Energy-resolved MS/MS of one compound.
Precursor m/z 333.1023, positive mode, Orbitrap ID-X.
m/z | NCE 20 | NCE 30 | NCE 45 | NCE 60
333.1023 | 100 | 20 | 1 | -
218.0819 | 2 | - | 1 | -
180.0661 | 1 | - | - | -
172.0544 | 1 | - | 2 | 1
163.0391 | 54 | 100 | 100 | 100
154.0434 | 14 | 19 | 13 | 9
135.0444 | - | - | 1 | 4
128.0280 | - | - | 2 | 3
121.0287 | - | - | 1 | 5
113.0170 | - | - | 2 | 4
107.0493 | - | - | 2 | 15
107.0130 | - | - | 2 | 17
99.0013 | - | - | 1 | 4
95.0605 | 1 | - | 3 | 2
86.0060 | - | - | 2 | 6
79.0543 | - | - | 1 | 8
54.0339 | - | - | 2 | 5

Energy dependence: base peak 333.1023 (C15H17N4O3S+) at low CE -> 163.0391 (C9H7O3+) at high CE.
ADDUCT	[M+H]+
FORMULA	C15H16N4O3S
SMILES	Cc1nnc(N2CC(NC(=O)c3cccc4c3OCCO4)C2)s1
